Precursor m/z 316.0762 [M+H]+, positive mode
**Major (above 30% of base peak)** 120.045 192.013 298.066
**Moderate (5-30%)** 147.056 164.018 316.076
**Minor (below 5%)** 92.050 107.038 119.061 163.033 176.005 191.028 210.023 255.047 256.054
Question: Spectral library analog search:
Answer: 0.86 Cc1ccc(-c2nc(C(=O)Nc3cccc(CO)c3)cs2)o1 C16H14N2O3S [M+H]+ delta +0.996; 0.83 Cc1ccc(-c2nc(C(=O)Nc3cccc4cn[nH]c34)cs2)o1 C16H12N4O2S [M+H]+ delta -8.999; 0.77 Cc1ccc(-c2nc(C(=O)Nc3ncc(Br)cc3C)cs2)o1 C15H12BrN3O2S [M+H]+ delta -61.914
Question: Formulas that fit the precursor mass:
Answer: C8H19ClN5O2PS (+1.2 ppm), C15H13N3O3S (+3.7 ppm), C9H14N7O2PS (+7.0 ppm); 64 CHNOPSFCl formulas within 10 ppm
Question: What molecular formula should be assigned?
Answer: C15H13N3O3S
Question: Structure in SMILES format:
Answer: Cc1ccc(-c2nc(C(=O)Nc3cccn(C)c3=O)cs2)o1
Question: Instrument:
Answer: Bruker timsTOF Pro 2
Question: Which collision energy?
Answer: stepped 20/40/60 eV
Question: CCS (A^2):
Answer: 172.2
